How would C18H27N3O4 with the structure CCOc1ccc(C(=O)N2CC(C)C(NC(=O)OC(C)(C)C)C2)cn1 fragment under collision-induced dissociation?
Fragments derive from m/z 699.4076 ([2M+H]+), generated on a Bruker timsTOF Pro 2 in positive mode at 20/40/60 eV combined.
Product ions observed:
122.0229:10 127.0895:3 150.0557:27 250.1559:16 294.1462:100 350.2084:96
